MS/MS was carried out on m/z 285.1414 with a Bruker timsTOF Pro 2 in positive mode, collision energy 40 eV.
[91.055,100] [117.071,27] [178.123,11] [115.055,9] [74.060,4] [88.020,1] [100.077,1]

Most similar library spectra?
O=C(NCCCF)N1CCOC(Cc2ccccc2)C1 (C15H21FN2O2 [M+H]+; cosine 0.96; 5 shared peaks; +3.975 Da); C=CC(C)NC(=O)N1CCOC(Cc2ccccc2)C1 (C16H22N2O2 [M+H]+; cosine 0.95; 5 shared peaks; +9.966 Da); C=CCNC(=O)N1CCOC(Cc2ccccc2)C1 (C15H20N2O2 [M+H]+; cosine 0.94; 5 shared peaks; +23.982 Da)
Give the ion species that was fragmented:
[M+H]+
Neutral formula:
C14H18F2N2O2
Can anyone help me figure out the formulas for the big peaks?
91.055 C7H7+; 74.060 C3H8NO+
Elucidated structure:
O=C(NCC(F)F)N1CCOC(Cc2ccccc2)C1
